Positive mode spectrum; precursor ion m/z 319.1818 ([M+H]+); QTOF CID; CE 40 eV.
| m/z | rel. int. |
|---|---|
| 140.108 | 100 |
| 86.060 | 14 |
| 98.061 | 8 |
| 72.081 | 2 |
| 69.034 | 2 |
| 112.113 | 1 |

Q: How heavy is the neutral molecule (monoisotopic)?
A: 318.1744
Q: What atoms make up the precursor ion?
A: C18H24FN2O2+
Q: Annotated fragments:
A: 140.108 C8H14NO+; 98.061 C5H8NO+; 86.060 C4H8NO+
Q: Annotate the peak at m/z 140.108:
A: C8H14NO+
Q: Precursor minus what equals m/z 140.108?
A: C10H10FNO
Q: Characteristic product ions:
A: 72.081 = valine immonium
Q: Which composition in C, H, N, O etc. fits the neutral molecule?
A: C18H23FN2O2
Q: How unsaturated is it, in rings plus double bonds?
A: 8
Q: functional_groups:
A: amide; lactam; benzene ring; aryl fluoride
Q: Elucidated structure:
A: CC(C)C(C(=O)NC1CC1c1ccc(F)cc1)N1CCCC1=O
Q: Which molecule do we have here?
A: N-[2-(4-fluorophenyl)cyclopropyl]-3-methyl-2-(2-oxopyrrolidin-1-yl)butanamide
